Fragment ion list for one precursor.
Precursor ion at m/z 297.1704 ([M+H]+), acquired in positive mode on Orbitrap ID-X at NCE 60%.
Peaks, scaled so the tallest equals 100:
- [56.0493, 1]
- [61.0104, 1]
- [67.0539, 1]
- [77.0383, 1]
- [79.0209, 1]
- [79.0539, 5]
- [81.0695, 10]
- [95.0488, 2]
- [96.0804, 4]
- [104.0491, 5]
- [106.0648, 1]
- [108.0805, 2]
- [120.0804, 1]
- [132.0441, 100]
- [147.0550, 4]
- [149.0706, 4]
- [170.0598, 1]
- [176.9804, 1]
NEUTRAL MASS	296.1637
PRECURSOR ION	C17H21N4O+
FORMULA	C17H20N4O
RDBE	10
SMILES	c1(NC(=O)N2C3CCC2CC3)cccc(Cn2ccnc2)c1
